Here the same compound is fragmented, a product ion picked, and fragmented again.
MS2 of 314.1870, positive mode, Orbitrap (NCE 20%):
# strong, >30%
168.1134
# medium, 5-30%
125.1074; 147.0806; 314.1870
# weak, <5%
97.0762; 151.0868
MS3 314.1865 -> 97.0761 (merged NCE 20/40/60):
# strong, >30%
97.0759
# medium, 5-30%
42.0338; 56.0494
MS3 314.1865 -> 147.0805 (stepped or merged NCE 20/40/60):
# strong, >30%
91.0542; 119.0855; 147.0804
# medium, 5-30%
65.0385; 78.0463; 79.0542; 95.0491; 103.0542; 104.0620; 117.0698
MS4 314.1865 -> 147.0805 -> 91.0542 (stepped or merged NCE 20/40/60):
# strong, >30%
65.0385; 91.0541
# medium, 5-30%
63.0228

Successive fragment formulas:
C18H24N3O2+ -(C13H15NO2)-> C5H9N2+
C18H24N3O2+ -(C8H13N3O)-> C10H11O+ -(C3H4O)-> C7H7+
Q: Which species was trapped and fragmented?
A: [M+H]+
Q: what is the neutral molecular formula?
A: C18H23N3O2
Q: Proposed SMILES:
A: c1(C)c(C)ccc2c1OCC2NC(=O)c1c(C)nn(CC)c1C
